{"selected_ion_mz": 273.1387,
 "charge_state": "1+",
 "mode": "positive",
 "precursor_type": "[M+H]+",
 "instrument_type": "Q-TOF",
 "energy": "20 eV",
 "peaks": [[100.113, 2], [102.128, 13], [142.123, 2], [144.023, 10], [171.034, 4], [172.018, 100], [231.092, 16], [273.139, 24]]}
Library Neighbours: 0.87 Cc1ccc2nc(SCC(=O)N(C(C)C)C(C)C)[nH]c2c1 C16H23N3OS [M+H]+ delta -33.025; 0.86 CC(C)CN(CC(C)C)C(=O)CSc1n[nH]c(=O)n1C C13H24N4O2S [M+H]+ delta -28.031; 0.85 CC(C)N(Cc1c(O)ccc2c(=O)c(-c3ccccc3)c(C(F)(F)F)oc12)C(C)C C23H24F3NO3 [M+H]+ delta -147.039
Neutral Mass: 272.1307
Candidate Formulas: C19H16N2 (+0.3 ppm), C9H14F2N8 (+1.7 ppm), C11H20N4O2S (+2.7 ppm), C13H21ClN2O2 (+8.3 ppm), C14H22FO2P (-10.0 ppm); 17 CHNOPSFCl formulas within 10 ppm
Formula: C11H20N4O2S
Fragments: 231.092 C8H15N4O2S+, 172.018 C5H6N3O2S+, 102.128 C6H16N+
Neutral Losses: C3H6 (propene) to 231.092
Groups: amide; thioether
Smiles: CC(C)N(C(=O)CSc1n[nH]c(=O)n1C)C(C)C
